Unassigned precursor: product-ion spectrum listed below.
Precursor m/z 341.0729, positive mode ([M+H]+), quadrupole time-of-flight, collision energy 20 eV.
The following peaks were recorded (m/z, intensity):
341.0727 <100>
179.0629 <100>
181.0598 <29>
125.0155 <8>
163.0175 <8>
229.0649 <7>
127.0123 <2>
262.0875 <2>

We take [M+H]+, so the intact neutral weighs 341.0729 - 1.0073 = 340.0656 Da.
Mass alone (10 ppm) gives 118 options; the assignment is C15H17ClN2O3S, error +2.3 ppm, RDBE 8.
The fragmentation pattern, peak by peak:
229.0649 C9H13N2O3S+, loss of C6H5Cl
179.0629 C11H12Cl+, loss of C4H6N2O3S
163.0175 C4H7N2O3S+, loss of C11H11Cl
125.0155 C7H6Cl+, loss of C8H12N2O3S; chlorobenzyl
Compound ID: 5-[1-(4-chlorophenyl)cyclopentyl]-3-(methanesulfonylmethyl)-1,2,4-oxadiazole; molecular formula C15H17ClN2O3S; SMILES S(C)(=O)(=O)Cc1noc(C2(c3ccc(Cl)cc3)CCCC2)n1
